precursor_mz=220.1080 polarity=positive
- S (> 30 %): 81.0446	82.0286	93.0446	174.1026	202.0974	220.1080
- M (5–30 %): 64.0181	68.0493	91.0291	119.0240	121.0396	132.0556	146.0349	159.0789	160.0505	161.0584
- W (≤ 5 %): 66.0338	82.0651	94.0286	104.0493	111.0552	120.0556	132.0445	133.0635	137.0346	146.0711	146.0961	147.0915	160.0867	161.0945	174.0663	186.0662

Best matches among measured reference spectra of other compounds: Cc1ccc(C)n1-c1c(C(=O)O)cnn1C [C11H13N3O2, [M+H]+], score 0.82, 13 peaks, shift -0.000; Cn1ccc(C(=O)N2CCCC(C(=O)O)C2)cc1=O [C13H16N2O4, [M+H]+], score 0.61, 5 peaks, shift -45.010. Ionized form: [M+H]+. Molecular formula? C11H13N3O2. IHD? 7. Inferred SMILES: CC(C)Cc1nnc2c(C(=O)O)cccn12. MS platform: Orbitrap ID-X. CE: NCE 45.
